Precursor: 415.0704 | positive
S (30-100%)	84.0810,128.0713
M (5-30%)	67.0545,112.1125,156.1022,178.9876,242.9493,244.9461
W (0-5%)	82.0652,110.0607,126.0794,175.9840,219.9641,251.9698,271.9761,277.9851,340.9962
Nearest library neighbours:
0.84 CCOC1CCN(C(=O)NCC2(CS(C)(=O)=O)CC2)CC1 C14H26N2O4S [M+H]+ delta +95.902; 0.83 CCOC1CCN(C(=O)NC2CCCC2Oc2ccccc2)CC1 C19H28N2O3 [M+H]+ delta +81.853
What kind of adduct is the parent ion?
[M+H]+
Candidate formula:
C15H18ClF3N2O4S
Assign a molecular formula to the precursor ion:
C15H19ClF3N2O4S+
Key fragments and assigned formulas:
128.0713 C6H10NO2+; 112.1125 C7H14N+; 84.0810 C5H10N+
Proposed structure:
c1cc(Cl)cc(C(F)(F)F)c1S(=O)(=O)NC1CCN(C(=O)OCC)CC1
MS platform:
Bruker timsTOF Pro 2
Energy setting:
40 eV
CCS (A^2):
180.2
